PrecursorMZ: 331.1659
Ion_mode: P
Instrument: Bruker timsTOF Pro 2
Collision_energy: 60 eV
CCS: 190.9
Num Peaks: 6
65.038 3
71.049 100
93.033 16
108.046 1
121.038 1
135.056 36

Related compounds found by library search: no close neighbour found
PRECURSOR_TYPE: [M+H]+
Composition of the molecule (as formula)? C18H22N2O4
What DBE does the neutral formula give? 9
List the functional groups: ester, benzene ring
Canonical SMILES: CC(C)(C)CC(=O)Oc1ccc(-c2noc(C3CCCO3)n2)cc1
